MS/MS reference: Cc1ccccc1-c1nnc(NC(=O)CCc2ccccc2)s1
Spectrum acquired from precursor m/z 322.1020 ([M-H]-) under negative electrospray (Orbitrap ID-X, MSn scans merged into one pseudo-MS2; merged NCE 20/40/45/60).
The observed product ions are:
**>30%** 173.0719
**5-30%** 40.0065, 41.0143, 41.9983 [CNO-], 68.0015, 322.1018 [C18H16N3OS-]
**<5%** 82.0173
